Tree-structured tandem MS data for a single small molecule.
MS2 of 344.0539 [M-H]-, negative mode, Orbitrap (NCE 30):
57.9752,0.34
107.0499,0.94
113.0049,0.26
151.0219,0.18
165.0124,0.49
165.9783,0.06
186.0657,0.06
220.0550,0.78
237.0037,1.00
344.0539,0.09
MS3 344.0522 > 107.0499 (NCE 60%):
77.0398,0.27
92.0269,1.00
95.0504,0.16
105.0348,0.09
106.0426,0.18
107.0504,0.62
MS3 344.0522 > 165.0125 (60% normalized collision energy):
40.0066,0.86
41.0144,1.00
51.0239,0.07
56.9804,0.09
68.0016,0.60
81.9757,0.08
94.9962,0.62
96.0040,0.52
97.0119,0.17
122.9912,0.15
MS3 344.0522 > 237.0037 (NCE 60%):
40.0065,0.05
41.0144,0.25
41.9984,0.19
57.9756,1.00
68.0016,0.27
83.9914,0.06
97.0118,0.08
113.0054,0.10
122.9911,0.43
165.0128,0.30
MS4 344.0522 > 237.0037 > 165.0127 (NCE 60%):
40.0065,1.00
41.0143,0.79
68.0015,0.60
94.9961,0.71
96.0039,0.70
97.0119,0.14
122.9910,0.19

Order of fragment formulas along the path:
C16H14N3O2S2- -(C9H7N3OS2)-> C7H7O-
{"formula": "C16H15N3O2S2", "smiles": "Cc1ccc(OCc2nnc(NC(=O)Cc3cccs3)s2)cc1"}
